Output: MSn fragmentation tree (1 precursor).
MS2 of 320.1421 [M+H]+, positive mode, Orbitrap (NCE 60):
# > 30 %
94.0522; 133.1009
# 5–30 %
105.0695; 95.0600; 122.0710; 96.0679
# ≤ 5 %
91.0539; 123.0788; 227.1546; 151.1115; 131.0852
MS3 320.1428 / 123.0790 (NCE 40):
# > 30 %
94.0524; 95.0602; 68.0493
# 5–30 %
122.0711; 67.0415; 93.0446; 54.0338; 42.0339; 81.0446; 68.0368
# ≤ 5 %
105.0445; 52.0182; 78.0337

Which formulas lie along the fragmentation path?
C16H22N3O2S+, minus C10H13O2S gives C6H9N3+
Q: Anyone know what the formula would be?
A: C16H21N3O2S
Q: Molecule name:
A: 5-(2,3,5,6-TETRAMETHYLBENZENESULFONYL)-1H,4H,5H,6H,7H-IMIDAZO[4,5-C]PYRIDINE
Q: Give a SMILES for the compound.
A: Cc1cc(C)c(C)c(S(=O)(=O)N2CCc3nc[nH]c3C2)c1C
